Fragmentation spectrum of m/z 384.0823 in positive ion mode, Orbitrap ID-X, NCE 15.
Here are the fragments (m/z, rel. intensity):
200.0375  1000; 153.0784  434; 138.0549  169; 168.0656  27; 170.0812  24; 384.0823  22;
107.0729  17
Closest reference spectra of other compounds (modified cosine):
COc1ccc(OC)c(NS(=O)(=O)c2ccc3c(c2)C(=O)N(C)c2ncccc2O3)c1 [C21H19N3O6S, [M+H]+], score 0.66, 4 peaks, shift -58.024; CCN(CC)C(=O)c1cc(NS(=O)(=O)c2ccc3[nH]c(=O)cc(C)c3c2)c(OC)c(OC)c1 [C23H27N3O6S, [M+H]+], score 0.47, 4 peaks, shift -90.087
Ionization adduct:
[M+H]+
Proposed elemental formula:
C16H15F2N3O4S
Annotated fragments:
200.0375 C8H10NO3S+; 153.0784 C8H11NO2+; 138.0549 C7H8NO2+
Sum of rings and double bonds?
10
Name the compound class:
Organoheterocyclic compounds > Benzimidazoles > Sulfinylbenzimidazoles
Structure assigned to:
pantoprazole
Proposed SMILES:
COc1c(OC)ccnc1C[S+]([O-])c1nc2ccc(OC(F)F)cc2[nH]1
